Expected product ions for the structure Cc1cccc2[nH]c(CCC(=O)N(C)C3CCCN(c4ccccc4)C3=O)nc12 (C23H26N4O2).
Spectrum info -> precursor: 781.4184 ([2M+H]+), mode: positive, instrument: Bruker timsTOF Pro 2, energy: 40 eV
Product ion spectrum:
391.2119	1.00 C23H27N4O2+
205.1338	0.16 C12H17N2O+
146.0976	0.07 C10H12N+
187.0862	0.02 C11H11N2O+
